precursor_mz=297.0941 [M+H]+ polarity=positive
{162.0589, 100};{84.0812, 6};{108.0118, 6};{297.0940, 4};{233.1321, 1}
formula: C10H20N2O4S2
precursor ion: C10H21N2O4S2+
groups: sulfonamide, piperidine
name: N-(1-methanesulfonylpiperidin-3-yl)-1-methylcyclopropane-1-sulfonamide
smiles: CC1(S(=O)(=O)NC2CCCN(S(C)(=O)=O)C2)CC1
instrument: Bruker timsTOF Pro 2
collision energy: 20 eV
ccs: 159.7
